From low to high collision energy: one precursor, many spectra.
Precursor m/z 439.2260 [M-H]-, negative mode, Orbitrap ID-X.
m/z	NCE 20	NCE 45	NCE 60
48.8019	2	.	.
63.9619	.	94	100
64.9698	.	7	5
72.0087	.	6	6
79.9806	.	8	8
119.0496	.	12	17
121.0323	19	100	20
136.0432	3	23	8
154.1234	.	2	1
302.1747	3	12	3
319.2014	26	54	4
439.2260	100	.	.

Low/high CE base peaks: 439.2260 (C22H35N2O5S-) / 63.9619 (O2S-).
{"fragments": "319.2014 C18H27N2O3-, 302.1747 C18H24NO3-, 136.0432 C4H10NO2S-, 121.0323 C4H9O2S-, 119.0496 C8H7O-, 63.9619 O2S-", "formula": "C22H36N2O5S", "smiles": "CCCCS(=O)(=O)NC(Cc1ccc(OCCCCC2CCNCC2)cc1)C(=O)O", "name": "tirofiban"}
